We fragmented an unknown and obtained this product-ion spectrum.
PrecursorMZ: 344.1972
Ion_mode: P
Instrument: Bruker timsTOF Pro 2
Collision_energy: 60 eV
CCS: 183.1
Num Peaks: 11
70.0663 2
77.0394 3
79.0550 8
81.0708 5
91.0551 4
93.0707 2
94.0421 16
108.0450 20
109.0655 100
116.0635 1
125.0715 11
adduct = [M+H]+
neutral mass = 343.1896
precursor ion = C19H26N3O3+
fragments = 125.0715 C6H9N2O+; 109.0655 C7H9O+; 108.0450 C6H6NO+; 81.0708 C6H9+; 79.0550 C6H7+
formula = C19H25N3O3
rdbe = 9
groups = amide; tertiary amine; pyridine; pyrrolidine; furan
smiles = CCc1ccc(CN2CCC(Oc3ccnc(CNC(C)=O)c3)C2)o1
